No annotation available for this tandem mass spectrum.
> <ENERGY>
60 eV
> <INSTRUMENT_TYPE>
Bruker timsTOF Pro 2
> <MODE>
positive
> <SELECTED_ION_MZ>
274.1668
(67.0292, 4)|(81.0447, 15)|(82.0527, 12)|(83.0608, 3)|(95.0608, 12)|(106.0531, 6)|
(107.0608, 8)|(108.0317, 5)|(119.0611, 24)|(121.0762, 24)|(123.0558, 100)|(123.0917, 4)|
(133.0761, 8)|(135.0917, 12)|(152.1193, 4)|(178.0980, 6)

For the [M+H]+ case the neutral comes to 274.1668 - 1.0073 = 273.1595 Da.
Note: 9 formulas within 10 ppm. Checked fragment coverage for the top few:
C6H21ClFN9 +1.0 ppm, 61%
C14H19N5O +2.1 ppm, 100%
C11H20FN5O2 -2.1 ppm, 85%
C12H24N3O2P -4.0 ppm, 85%
C14H19N5O accounts for the largest share of fragment intensity and is selected (+2.1 ppm, RDBE 8).
Going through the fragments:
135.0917 C8H11N2+, loss of C6H9N3O
123.0558 C6H7N2O+, loss of C8H13N3
121.0762 C7H9N2+, loss of C7H11N3O
119.0611 C7H7N2+, loss of C7H13N3O
95.0608 C5H7N2+, loss of C9H13N3O
82.0527 C4H6N2+, loss of C10H14N3O
81.0447 C4H5N2+, loss of C10H15N3O
Fragment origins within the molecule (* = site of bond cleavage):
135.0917 *CC1CCc2nccn2C1
123.0558 *C(=O)c1cc(CC)n[nH]1
121.0762 *C1CCc2nccn2C1
119.0611 *C1CCc2nccn2C1
Pretty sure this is CCc1cc(C(=O)NCC2CCc3nccn3C2)[nH]n1 - formula checks out as C14H19N5O.
